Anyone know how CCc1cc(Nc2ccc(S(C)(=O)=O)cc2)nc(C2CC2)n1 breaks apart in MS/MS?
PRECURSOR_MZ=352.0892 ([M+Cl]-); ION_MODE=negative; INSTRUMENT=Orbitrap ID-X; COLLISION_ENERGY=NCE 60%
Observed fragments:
(122.0240 0.02) (237.1261 1.00) [C15H15N3-] (240.1132 0.18) (253.1209 0.12) (316.1114 0.24) [C16H18N3O2S-]
